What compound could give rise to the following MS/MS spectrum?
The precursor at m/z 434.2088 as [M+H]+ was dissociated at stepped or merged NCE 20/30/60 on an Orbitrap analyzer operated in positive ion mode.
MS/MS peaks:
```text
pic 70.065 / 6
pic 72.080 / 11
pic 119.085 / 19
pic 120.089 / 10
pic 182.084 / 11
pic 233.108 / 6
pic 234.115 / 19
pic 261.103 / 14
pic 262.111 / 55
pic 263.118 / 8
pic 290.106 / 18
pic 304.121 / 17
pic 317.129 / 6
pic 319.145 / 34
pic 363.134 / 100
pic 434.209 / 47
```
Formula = C25H27N3O4
Groups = lactone; alcohol; secondary amine; benzene ring; pyridine
Name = Belotecan
Smiles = CC(C)NCCc1c2c(nc3ccccc13)-c1cc3c(c(=O)n1C2)COC(=O)C3(O)CC
